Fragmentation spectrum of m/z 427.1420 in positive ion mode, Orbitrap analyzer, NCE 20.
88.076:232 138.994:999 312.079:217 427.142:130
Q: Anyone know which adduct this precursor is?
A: [M+H]+
Q: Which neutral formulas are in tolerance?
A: C23H23ClN2O4 (+0.2 ppm), C15H23N8O3PS (-1.0 ppm), C11H27ClN4O11 (-4.1 ppm), C24H18N4O4 (+4.5 ppm); 110 CHNOPSFCl formulas within 5 ppm
Q: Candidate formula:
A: C23H23ClN2O4
Q: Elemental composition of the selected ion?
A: C23H24ClN2O4+
Q: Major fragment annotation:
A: 312.079 C18H15ClNO2+; 138.994 C7H4ClO+; 88.076 C4H10NO+
Q: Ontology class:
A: Indoles and derivatives / Benzoylindoles
Q: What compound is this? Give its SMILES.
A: c1(Cl)ccc(C(=O)n2c(C)c(CC(=O)N3CCOCC3)c3cc(OC)ccc32)cc1
